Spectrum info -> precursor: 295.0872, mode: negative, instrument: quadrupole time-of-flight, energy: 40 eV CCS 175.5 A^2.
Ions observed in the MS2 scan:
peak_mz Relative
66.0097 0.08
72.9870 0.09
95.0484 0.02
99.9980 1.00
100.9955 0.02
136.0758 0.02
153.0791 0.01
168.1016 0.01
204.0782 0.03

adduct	[M-H]-
precursor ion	C12H15N4O3S-
formula	C12H16N4O3S
rdbe	7
smiles	c1(CC)ccc(C(COC)NC(=O)Nc2nncs2)o1
